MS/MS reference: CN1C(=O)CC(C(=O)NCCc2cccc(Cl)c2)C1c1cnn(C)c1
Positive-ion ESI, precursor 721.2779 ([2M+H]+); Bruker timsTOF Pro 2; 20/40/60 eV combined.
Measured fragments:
# big peaks
180.1128,206.0926,330.1002,361.1426
# mid-size peaks
121.0765,178.0986
# small peaks
121.0800,149.0694,164.0824,248.0957
